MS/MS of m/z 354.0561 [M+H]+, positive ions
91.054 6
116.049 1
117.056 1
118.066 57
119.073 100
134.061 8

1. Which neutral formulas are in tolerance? C16H16ClNO4S (-0.1 ppm), C11H13F2N3O6S (-1.4 ppm), C15H8FN7OS (-1.9 ppm); 122 CHNOPSFCl formulas within 10 ppm
2. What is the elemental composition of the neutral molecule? C16H16ClNO4S
3. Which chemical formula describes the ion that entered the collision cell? C16H17ClNO4S+
4. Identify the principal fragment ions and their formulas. 119.073 C8H9N+, 118.066 C8H8N+, 91.054 C7H7+
5. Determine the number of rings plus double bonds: 9
6. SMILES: COc1cc(S(=O)(=O)N2CCc3ccccc32)c(OC)cc1Cl
7. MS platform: Bruker timsTOF Pro 2
8. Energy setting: 40 eV
9. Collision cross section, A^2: 177.8
